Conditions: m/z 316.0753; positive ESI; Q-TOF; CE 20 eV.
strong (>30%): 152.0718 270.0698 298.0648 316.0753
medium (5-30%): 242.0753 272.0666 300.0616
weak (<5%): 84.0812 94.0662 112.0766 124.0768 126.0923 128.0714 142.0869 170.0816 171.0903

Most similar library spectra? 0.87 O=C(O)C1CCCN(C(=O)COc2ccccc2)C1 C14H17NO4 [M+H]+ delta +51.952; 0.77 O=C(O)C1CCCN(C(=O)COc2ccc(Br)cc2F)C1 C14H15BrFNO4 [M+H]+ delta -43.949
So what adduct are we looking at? [M+H]+
Theoretical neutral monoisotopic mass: 315.0674
Molecular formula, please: C14H15ClFNO4
What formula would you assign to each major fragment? 298.0648 C14H14ClFNO3+; 270.0698 C13H14ClFNO2+; 242.0753 C12H14ClFNO+
Substructures: carboxylic acid; amide; benzene ring; piperidine; aryl fluoride; aryl chloride
Top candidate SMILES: O=C(O)C1CCCN(C(=O)COc2ccc(F)c(Cl)c2)C1
